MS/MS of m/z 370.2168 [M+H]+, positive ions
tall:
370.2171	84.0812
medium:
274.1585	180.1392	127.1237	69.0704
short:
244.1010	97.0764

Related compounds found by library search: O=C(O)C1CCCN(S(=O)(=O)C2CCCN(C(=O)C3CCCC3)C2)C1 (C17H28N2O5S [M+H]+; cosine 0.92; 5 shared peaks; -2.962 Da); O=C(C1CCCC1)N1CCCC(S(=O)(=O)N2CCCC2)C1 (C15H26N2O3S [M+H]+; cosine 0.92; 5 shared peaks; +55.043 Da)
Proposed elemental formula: C18H31N3O3S
Note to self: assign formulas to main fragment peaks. 274.1585 C12H24N3O2S+; 180.1392 C11H18NO+; 127.1237 C7H15N2+; 84.0812 C5H10N+; 69.0704 C5H9+
Are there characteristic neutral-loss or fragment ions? 84.0812 = tetrahydropyridinium (piperidine type)
Please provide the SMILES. O=C(C1CCCC1)N1CCCC(S(=O)(=O)N2CCN(C3CC3)CC2)C1
MS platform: Bruker timsTOF Pro 2
Which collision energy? 20/40/60 eV combined
Collision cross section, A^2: 181.9
